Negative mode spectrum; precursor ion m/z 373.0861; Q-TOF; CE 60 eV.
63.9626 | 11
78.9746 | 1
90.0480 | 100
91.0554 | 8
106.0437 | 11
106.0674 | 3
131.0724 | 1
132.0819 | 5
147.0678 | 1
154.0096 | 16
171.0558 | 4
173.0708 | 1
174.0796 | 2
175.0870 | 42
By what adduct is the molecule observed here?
[M-H]-
exact_mass_neutral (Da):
374.0936
What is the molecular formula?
C18H18N2O5S
What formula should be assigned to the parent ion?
C18H17N2O5S-
Which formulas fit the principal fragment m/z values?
175.0870 C10H11N2O-; 154.0096 C7H6O2S-; 90.0480 C7H6-
Neutral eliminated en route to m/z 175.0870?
C8H6O4S
Please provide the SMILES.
C1CCN(S(=O)(=O)c2ccc(C)c(C(=O)O)c2)c2ccc(C(N)=O)cc21
